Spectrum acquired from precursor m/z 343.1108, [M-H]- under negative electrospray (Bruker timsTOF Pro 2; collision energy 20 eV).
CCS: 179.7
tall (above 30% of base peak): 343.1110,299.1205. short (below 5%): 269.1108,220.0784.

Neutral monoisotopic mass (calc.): 344.1172
Formulas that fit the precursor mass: C11H23ClFN4O3P (+0.1 ppm), C16H22FO5P (-2.4 ppm), C18H17FN2O4 (+2.4 ppm), C12H26FN2O2PS2 (+6.8 ppm), C7H18F5N6O2P (+9.2 ppm); 83 CHNOPSFCl formulas within 10 ppm
What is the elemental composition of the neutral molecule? C18H17FN2O4
Formula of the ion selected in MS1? C18H16FN2O4-
Loss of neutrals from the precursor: CO2 (carbon dioxide) to 299.1205
Which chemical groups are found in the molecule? carboxylic acid, amide, benzene ring, pyridine, aryl fluoride
Give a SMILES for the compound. O=C(NC1(c2cccc(F)c2)CCOCC1)c1ccnc(C(=O)O)c1
